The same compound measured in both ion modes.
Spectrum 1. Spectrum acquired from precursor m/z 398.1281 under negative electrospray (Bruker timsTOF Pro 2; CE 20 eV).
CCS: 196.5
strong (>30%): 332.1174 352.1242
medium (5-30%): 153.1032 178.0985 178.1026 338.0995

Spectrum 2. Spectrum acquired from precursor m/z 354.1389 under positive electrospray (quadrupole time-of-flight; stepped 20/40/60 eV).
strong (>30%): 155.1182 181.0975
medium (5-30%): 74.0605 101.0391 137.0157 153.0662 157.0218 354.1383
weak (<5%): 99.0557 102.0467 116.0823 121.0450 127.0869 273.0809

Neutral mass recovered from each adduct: 353.1299 from 398.1281 as [M+HCOO]-, 353.1316 from 354.1389 as [M+H]+.
formula	C17H21ClFN3O2
fragments	from the [M+HCOO]- precursor, 352.1242 C17H20ClFN3O2-, 332.1174 C17H19ClN3O2-, 178.0985 C9H12N3O-, 153.1032 C8H13N2O-
smiles	c1(Cl)cccc(F)c1C(C)NC(=O)N1CC(NC(=O)C2CCC2)C1
